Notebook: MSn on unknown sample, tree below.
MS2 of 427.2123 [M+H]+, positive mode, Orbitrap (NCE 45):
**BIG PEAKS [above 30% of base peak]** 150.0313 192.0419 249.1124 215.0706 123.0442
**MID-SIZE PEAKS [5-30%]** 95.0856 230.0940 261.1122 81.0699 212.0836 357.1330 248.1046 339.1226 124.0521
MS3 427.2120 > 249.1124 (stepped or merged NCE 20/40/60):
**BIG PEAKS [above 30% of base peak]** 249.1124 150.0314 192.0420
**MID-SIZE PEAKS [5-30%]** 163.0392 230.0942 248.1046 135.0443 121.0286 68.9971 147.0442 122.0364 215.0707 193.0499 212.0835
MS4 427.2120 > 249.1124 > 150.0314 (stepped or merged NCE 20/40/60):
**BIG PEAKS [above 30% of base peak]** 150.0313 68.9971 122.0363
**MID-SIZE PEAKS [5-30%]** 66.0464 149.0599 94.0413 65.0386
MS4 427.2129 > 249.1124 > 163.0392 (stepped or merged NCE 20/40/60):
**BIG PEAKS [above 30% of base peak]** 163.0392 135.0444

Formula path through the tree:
C25H31O6+ -(C11H14O2)-> C14H17O4+ -(C6H11O)-> C8H6O3+
C25H31O6+ -(C11H14O2)-> C14H17O4+ -(C5H10O)-> C9H7O3+
1. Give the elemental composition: C25H30O6
2. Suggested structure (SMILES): CCCCCc1cc2cc(O)cc(Oc3c(O)cc(O)cc3CCCCC)c2c(=O)o1
3. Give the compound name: 8-(2,4-dihydroxy-6-pentylphenoxy)-6-hydroxy-3-pentyl-1H-isochromen-1-one
